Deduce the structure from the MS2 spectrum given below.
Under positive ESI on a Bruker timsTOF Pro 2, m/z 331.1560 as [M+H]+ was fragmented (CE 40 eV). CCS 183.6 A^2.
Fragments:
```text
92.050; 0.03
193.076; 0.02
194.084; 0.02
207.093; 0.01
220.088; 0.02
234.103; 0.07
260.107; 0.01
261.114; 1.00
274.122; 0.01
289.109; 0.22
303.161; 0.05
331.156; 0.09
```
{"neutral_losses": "CO (carbon monoxide) to 303.161, C3H6 (propene) to 289.109", "formula": "C20H18N4O", "groups": "benzene ring; imidazole", "smiles": "c1ccc2nc(-c3ccc(Oc4cnccn4)cc3)n(CCC)c2c1"}
